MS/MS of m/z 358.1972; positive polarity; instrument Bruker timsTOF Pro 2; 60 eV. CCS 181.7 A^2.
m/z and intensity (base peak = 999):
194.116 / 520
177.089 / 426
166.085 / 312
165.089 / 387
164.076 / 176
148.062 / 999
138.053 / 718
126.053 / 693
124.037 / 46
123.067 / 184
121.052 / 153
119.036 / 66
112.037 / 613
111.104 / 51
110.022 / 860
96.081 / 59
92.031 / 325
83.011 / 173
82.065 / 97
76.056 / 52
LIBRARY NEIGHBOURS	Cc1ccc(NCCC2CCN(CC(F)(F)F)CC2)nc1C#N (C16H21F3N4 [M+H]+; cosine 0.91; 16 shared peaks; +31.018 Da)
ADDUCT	[M+H]+
FORMULA	C15H22F3N7
FRAGMENTS	194.116 C9H15F3N+, 177.089 C9H12F3+, 165.089 C8H12F3+, 148.062 C6H6N5+, 138.053 C5H7F3N+, 126.053 C4H7F3N+, 112.037 C3H5F3N+, 110.022 C3H3F3N+
SMILES	n1cc2c(N)nc(NCCC3CCN(CC(F)(F)F)CC3)nc2n1C
NAME	1-methyl-N6-{2-[1-(2,2,2-trifluoroethyl)piperidin-4-yl]ethyl}-1H-pyrazolo[3,4-d]pyrimidine-4,6-diamine
